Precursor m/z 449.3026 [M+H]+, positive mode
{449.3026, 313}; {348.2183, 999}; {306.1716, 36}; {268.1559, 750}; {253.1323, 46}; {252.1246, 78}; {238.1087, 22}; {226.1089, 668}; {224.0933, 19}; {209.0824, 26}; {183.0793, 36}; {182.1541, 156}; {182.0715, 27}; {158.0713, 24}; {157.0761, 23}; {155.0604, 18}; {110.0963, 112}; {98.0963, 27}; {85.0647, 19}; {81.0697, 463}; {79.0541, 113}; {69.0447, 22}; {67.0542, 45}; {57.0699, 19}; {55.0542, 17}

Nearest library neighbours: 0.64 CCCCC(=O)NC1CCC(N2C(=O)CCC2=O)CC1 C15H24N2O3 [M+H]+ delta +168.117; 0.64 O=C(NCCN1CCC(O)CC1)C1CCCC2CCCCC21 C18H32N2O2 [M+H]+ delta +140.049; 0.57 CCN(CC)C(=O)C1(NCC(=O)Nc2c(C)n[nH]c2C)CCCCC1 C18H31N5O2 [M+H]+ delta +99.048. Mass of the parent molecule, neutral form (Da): 448.2951. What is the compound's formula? C26H36N6O. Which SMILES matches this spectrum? CC(C)c1c2cc(-c3ccnc(NC4CCC(NC5CCOCC5)CC4)n3)ccc2nn1C. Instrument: Orbitrap ID-X, MSn scans merged into one pseudo-MS2. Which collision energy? NCE 20/30/40/60 merged.
